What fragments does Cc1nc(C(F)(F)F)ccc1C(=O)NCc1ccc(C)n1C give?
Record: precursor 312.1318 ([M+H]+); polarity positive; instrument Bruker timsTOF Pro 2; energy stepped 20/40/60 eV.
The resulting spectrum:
strong (>30%): 108.080 [C7H10N+] 157.058 [C7H7F2N2+] 188.032 [C8H5F3NO+] 205.058 [C8H8F3N2O+]
medium (5-30%): 140.031 [C7H4F2N+] 140.035 160.035 [C7H5F3N+] 160.041 168.028 185.055 206.066
weak (<5%): 92.052 137.133 157.066 158.047 206.054
Ion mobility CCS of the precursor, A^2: 170.2
